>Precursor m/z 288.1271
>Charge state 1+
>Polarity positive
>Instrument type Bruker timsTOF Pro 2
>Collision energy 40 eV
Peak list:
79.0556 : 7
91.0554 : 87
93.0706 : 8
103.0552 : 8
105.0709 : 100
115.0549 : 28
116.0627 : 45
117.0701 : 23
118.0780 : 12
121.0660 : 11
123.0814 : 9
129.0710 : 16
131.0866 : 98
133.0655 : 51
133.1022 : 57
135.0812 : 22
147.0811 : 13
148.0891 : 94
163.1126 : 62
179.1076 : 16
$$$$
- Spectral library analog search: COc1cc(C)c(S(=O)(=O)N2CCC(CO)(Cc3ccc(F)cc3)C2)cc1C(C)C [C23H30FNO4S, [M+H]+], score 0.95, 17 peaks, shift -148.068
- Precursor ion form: [M+H]+
- What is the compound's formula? C13H21NO4S
- Are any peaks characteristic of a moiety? 91.0554 = benzyl/tropylium
- In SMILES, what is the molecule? COc1cc(C)c(S(=O)(=O)NCCO)cc1C(C)C
